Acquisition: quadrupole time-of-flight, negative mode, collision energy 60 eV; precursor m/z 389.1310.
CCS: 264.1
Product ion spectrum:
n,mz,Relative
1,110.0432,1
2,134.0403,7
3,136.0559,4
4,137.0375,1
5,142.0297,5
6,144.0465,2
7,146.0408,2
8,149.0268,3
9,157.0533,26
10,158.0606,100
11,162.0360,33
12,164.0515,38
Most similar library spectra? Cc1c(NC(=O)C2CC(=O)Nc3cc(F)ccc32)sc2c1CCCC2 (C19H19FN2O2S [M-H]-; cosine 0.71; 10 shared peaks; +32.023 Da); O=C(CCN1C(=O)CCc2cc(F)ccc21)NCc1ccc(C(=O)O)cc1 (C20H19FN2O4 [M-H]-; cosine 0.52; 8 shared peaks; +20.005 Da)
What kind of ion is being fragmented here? [M+HCOO]-
Which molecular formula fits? C19H18F2N2O2
Please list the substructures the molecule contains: amide, lactam, benzene ring, aryl fluoride
Please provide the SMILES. CC(NC(=O)CCc1ccc(F)cc1F)c1ccc2c(c1)CC(=O)N2
Give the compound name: 3-(2,4-difluorophenyl)-N-[1-(2-oxo-2,3-dihydro-1H-indol-5-yl)ethyl]propanamide
